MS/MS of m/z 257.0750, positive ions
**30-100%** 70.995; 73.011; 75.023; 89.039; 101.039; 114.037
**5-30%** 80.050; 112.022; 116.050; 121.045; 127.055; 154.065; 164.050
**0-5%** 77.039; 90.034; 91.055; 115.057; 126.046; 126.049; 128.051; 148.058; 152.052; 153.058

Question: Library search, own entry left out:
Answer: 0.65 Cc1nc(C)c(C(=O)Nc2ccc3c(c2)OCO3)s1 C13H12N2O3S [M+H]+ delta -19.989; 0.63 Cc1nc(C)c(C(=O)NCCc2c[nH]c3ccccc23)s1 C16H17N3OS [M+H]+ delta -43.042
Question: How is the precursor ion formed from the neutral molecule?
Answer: [M+H]+
Question: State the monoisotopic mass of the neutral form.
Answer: 256.0670
Question: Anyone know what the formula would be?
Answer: C14H12N2OS
Question: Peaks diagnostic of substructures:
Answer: 77.039 = phenyl
Question: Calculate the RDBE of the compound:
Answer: 10
Question: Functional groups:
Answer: amide, benzene ring, thiazole, alkyne
Question: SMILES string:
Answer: C#Cc1cccc(NC(=O)c2sc(C)nc2C)c1
Question: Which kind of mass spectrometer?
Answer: Bruker timsTOF Pro 2
Question: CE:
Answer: 60 eV
Question: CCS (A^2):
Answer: 159.4
